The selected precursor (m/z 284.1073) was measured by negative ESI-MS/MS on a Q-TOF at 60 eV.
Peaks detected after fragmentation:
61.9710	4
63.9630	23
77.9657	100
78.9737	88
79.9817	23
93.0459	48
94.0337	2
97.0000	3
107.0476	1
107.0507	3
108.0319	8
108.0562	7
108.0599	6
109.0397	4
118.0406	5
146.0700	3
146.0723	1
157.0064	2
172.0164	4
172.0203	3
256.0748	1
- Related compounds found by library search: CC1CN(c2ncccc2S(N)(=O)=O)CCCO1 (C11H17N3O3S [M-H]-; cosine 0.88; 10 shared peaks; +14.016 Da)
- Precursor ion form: [M-H]-
- Neutral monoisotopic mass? 285.1147
- Which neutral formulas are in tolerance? C12H19N3O3S (-0.5 ppm), C9H17F2N3O5 (+3.3 ppm), C7H14F3N7O2 (-5.4 ppm), C10H16FN7S (-9.2 ppm); 29 CHNOPSFCl formulas within 10 ppm
- What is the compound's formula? C12H19N3O3S
- What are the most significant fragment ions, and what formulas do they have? 172.0203 C5H6N3O2S-; 93.0459 C5H5N2-; 79.9817 H2NO2S-; 78.9737 HNO2S-; 77.9657 NO2S-; 63.9630 O2S-; 61.9710 NOS-
- Rings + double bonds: 5
- Compound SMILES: CC1(O)CCCN(c2ncccc2S(N)(=O)=O)CC1
